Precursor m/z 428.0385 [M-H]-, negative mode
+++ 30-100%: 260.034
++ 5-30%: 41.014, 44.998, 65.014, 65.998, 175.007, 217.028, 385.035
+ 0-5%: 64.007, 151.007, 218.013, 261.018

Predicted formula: C19H13ClFN5O2S
Write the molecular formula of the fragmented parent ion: C19H12ClFN5O2S-
SMILES: NC(=O)C(Sc1nc2c(cnn2-c2cccc(Cl)c2)c(=O)[nH]1)c1ccc(F)cc1
Which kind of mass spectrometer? Orbitrap ID-X, MSn scans merged into one pseudo-MS2
Which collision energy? stepped or merged NCE 20/30/40/60
